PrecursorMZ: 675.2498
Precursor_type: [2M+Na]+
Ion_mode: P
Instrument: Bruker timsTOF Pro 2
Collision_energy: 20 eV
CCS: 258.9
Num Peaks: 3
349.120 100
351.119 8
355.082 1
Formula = C15H22N2O4S
